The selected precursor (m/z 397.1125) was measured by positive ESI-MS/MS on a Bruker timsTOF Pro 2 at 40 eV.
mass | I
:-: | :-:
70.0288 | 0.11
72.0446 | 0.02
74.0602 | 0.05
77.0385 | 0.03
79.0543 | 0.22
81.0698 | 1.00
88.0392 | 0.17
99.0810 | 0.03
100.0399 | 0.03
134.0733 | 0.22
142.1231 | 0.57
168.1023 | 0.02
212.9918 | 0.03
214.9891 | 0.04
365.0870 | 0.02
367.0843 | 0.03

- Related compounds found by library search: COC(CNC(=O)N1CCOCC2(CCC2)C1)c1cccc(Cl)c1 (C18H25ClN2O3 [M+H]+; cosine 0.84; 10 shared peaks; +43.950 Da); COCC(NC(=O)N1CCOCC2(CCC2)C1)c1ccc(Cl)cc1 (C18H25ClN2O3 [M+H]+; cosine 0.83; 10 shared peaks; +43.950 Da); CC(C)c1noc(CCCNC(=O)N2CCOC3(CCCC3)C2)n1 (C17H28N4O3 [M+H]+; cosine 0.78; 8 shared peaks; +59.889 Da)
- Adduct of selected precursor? [M+H]+
- Neutral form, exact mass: 396.1049
- Which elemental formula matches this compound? C18H25BrN2O3
- Assigned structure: COCC(NC(=O)N1CCOCC2(CCC2)C1)c1cccc(Br)c1
